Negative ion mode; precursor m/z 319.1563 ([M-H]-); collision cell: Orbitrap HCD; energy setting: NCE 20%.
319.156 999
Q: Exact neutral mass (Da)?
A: 320.1637
Q: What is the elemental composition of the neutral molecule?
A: C19H20N4O
